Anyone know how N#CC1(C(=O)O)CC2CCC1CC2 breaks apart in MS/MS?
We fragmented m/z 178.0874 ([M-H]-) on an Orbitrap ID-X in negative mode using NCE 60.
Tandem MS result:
41.9981:41
78.0344:9 "C5H4N-"
130.0655:9 "C9H8N-"
132.0813:31 "C9H10N-"
134.0969:100 "C9H12N-"
150.0917:44 "C9H12NO-"
